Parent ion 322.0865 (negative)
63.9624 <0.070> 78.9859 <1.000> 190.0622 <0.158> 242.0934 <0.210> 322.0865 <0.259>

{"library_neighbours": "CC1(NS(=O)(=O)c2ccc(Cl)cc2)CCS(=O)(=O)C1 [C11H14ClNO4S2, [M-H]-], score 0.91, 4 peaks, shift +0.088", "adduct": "[M-H]-", "formula": "C14H17N3O4S", "precursor_ion": "C14H16N3O4S-", "fragments": "242.0934 C13H12N3O2-; 190.0622 C9H8N3O2-; 78.9859 CH3O2S-; 63.9624 O2S-", "groups": "amide, sulfone, pyrrolidine, furan, pyrazole", "smiles": "Cc1ccc(-c2cc(C(=O)N3CCC(S(C)(=O)=O)C3)n[nH]2)o1", "instrument": "Orbitrap ID-X", "collision_energy": "NCE 20%"}
